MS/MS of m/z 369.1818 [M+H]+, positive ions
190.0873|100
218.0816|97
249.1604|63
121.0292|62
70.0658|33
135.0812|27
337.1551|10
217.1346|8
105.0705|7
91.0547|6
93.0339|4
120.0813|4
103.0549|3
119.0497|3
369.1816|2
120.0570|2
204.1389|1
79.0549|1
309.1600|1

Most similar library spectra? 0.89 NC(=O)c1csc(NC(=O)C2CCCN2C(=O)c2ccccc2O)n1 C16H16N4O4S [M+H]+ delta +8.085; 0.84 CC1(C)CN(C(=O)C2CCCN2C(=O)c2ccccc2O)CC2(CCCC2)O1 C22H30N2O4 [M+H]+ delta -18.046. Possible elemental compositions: C22H20N6 (-1.1 ppm), C21H24N2O4 (+2.5 ppm), C13H25F5N2O4 (+2.9 ppm); 67 CHNOPSFCl formulas within 10 ppm. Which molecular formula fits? C21H24N2O4. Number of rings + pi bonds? 11. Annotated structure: COCc1ccc(CNC(=O)C2CCCN2C(=O)c2ccccc2O)cc1. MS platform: Bruker timsTOF Pro 2. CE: 20/40/60 eV combined. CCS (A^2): 178.6.
